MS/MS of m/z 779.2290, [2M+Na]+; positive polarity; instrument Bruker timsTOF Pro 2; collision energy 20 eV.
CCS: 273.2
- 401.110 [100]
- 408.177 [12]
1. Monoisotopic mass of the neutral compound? 378.1191
2. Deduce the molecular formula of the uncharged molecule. C19H17F3N2O3
